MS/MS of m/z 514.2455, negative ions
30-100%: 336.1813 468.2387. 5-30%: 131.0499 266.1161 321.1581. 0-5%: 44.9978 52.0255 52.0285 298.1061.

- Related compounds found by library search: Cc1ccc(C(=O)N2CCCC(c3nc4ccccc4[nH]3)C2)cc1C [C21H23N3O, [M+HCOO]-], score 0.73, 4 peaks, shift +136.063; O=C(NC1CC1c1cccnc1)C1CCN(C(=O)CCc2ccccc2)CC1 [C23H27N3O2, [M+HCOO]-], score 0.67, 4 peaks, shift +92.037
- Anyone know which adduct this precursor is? [M+HCOO]-
- Assigned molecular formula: C28H31N5O2
- How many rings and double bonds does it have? 16
- Compound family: Organoheterocyclic compounds / Pyrrolopyrimidines
- Substructure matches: lactam, phenol, tertiary amine, aniline nitrogen, benzene ring, pyrrolidine, pyrimidine
- Structure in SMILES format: CC1(C)C(=O)N(C2CCc3c(O)cccc32)c2nc(Nc3cccc(CN4CCCC4)c3)ncc21
- MS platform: Orbitrap ID-X
- CE: merged NCE 15/20/60
